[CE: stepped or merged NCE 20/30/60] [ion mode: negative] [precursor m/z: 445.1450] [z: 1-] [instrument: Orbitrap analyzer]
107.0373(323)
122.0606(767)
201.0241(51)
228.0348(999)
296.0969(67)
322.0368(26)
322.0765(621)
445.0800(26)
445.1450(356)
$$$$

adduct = [M-H]-
neutral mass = 446.1525
precursor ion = C23H21N6O2S-
formula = C23H22N6O2S
rdbe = 16
smiles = c1ncncc1-c1ccc2nc(N3CCC(C(=O)Nc4cccc(OC)c4)CC3)sc2n1
name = N-(3-METHOXYPHENYL)-1-[5-(PYRIMIDIN-5-YL)-[1,3]THIAZOLO[5,4-B]PYRIDIN-2-YL]PIPERIDINE-4-CARBOXAMIDE
